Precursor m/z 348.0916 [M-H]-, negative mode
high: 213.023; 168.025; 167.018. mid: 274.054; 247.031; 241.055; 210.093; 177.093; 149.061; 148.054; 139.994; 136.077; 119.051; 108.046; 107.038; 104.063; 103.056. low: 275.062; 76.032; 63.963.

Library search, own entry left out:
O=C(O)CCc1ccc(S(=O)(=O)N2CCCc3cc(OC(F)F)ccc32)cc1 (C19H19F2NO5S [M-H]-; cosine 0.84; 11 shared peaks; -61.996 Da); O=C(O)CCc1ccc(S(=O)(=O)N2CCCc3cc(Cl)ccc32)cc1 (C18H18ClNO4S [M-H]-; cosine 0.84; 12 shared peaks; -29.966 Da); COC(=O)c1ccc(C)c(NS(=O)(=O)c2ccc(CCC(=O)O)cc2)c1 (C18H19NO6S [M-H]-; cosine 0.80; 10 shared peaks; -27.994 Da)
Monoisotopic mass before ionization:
349.0984
Empirical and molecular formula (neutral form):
C17H19NO5S
Calculated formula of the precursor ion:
C17H18NO5S-
Inferred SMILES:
CCOc1ccccc1NS(=O)(=O)c1ccc(CCC(=O)O)cc1
Q: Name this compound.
3-{4-[(2-ethoxyphenyl)sulfamoyl]phenyl}propanoic acid
Which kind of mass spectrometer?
Bruker timsTOF Pro 2
CE:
40 eV
CCS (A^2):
171.2
